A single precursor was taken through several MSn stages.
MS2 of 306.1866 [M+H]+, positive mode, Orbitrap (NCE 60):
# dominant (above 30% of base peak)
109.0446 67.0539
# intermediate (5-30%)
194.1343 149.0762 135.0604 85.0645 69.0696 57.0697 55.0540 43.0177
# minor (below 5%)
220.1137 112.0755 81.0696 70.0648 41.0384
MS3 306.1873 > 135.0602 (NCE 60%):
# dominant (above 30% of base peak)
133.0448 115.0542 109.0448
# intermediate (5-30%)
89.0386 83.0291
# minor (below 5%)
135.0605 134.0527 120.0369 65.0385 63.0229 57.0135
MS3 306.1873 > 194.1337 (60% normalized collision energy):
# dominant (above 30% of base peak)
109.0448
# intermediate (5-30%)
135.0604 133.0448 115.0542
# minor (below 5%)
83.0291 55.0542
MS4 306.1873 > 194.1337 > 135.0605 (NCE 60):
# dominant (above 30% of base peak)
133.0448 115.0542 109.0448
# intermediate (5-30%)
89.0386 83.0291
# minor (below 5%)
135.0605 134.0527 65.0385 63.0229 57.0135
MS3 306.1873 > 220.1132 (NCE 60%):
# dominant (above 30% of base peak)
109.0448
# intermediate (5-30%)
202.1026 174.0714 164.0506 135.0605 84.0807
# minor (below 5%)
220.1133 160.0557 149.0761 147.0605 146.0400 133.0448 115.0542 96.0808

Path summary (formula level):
C18H25FNO2+ -(C9H17NO2)-> C9H8F+
C18H25FNO2+ -(C6H8O2)-> C12H17FN+ -(C3H9N)-> C9H8F+
C18H25FNO2+ -(C5H10O)-> C13H15FNO+
What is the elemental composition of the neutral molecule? C18H24FNO2
Which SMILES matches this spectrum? O=C(C1CCOCC1)N1CCCCC(c2ccc(F)cc2)C1
